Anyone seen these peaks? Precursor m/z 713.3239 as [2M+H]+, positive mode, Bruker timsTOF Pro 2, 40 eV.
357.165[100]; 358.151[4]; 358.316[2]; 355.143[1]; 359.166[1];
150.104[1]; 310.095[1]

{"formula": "C15H19F3N6O", "smiles": "n1c(C(F)(F)F)cc(NCC2CC(c3nncn3C)CC2O)nc1C"}
